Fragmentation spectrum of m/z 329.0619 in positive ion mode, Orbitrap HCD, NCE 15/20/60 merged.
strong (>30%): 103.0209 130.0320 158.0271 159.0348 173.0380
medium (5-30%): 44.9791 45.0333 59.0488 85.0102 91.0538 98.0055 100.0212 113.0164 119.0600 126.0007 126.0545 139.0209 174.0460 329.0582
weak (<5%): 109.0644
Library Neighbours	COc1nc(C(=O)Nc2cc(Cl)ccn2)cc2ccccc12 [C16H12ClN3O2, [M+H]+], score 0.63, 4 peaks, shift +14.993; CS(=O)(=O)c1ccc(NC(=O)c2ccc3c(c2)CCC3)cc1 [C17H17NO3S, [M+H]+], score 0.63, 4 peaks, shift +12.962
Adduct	[M+H]+
Formula	C13H16N2O4S2
Groups	ester; methoxy; sulfonamide; thioether; benzene ring
Smiles	COC(=O)C1CC(=NNS(=O)(=O)c2ccc(C)cc2)CS1
